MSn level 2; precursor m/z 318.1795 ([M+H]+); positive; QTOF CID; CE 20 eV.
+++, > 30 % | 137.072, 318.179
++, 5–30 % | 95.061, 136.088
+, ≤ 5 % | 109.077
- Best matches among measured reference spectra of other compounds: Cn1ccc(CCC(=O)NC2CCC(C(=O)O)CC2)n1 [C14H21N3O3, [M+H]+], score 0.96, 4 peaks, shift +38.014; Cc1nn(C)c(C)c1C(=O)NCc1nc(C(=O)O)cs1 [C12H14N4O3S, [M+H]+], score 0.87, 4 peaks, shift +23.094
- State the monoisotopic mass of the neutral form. 317.1715
- Which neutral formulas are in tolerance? C15H22F3N3O (+2.3 ppm), C14H27ClF3NO (-3.5 ppm), C8H25FN7O3P (-5.8 ppm); 23 CHNOPSFCl formulas within 10 ppm
- Based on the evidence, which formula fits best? C15H22F3N3O
- Assign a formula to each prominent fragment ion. 137.072 C7H9N2O+; 109.077 C6H9N2+; 95.061 C5H7N2+
- Translate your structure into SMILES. Cn1ccc(CCC(=O)NC2CCCCC2CC(F)(F)F)n1
